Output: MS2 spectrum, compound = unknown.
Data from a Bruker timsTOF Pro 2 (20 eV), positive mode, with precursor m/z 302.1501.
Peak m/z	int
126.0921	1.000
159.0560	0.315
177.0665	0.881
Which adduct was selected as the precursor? [M+H]+
Anyone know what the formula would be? C16H19N3O3
Enter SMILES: Cn1cnc2cc(C(=O)OCCN3CCCCC3=O)ccc21
